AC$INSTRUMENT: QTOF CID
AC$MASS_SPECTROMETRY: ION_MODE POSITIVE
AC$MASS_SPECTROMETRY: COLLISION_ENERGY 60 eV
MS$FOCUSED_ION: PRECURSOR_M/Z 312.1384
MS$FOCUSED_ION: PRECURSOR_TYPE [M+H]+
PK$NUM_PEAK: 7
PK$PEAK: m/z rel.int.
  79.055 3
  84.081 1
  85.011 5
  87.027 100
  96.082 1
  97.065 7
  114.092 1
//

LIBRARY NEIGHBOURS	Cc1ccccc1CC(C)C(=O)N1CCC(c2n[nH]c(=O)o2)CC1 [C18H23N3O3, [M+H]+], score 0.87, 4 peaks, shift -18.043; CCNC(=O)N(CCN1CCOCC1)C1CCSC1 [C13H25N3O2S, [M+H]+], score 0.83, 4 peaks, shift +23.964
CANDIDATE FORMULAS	C14H21N3O3S (+2.4 ppm), C16H19F2NO3 (-7.0 ppm), C16H22ClNO3 (+7.4 ppm), C11H25N3O3S2 (-8.4 ppm), C14H18FN3O4 (+9.6 ppm); 33 CHNOPSFCl formulas within 10 ppm
FORMULA	C14H21N3O3S
FRAGMENTS	97.065 C6H9O+; 87.027 C4H7S+; 85.011 C4H5S+
SMILES	Cc1noc(C(NC(=O)C2CCCS2)C2CCOCC2)n1
NAME	N-[(3-methyl-1,2,4-oxadiazol-5-yl)(oxan-4-yl)methyl]thiolane-2-carboxamide
